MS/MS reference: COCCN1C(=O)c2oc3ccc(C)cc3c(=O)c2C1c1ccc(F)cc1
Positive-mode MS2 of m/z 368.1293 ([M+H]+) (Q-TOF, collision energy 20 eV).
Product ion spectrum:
dominant (over 30%):
368.130 [C21H19FNO4+] 336.104 [C20H15FNO3+]
intermediate (5 to 30%):
272.093 [C15H14NO4+] 242.082
CCS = 185.7
